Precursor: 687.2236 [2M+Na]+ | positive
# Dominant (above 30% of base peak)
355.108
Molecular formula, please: C17H17FN2O4
Instrument: Bruker timsTOF Pro 2
Collision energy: 60 eV
Collision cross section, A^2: 237.8
